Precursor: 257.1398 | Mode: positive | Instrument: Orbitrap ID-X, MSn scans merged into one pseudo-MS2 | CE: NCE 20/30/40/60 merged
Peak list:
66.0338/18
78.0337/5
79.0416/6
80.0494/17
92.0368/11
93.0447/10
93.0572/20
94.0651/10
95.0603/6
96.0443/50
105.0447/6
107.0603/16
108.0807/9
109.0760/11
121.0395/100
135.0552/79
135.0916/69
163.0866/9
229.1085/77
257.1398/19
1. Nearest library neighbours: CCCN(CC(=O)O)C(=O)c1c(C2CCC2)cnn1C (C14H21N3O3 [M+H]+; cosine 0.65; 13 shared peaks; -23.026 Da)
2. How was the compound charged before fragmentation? [M+H]+
3. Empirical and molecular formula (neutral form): C14H16N4O
4. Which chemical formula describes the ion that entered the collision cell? C14H17N4O+
5. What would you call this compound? 4-cyclobutyl-1-methyl-N-(pyridin-4-yl)-1H-pyrazole-5-carboxamide
6. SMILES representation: Cn1ncc(C2CCC2)c1C(=O)Nc1ccncc1
